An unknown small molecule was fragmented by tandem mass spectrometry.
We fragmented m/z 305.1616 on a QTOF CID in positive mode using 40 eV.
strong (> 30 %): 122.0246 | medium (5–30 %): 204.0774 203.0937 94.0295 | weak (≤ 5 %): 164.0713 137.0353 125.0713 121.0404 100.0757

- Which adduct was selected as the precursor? [M+H]+
- What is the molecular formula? C15H20N4O3
- Report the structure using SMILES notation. CC(=O)NC(C)(C)c1noc(-c2cccnc2OC(C)C)n1
